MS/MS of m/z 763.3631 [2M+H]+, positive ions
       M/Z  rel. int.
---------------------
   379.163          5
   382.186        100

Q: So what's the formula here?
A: C18H22F3N5O
Q: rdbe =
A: 9
Q: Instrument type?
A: Bruker timsTOF Pro 2
Q: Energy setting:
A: 20 eV
Q: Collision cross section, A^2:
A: 271.0
